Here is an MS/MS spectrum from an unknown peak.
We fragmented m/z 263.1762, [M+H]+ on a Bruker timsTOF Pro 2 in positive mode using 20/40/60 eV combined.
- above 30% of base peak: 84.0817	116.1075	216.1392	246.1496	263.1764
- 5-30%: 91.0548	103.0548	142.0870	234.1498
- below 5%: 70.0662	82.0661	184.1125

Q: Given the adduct [M+H]+, what is the neutral mass? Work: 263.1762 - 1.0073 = 262.1689 Da.
Formula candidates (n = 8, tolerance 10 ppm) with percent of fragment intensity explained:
C8H22N8S +0.4 ppm, 63%
C12H23FN2O3 -1.3 ppm, 38%
C15H22N2O2 +3.0 ppm, 96%
C10H23ClN6 +6.3 ppm, 56%
C12H26N2O2S -9.8 ppm, 38%
With C15H22N2O2, the peak at m/z 216.1392 becomes C14H18NO+; with C8H22N8S it stays unassigned.
Fragments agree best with C15H22N2O2, which has 6 rings plus double bonds and a +3.0 ppm error.
Explained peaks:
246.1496 C15H20NO2+, loss of ammonia (H3N)
234.1498 C14H20NO2+, loss of CH3N
216.1392 C14H18NO+, loss of CH5NO
184.1125 C13H14N+, loss of C2H9NO2
142.0870 C7H12NO2+, loss of C8H11N
116.1075 C6H14NO+, loss of C9H9NO
103.0548 C8H7+, loss of C7H16N2O2
91.0548 C7H7+, loss of C8H16N2O2; benzyl/tropylium
84.0817 C5H10N+, loss of C10H13NO2; tetrahydropyridinium (piperidine type)
Result: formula C15H22N2O2, SMILES COC1CCCN(C(=O)C(CN)c2ccccc2)C1
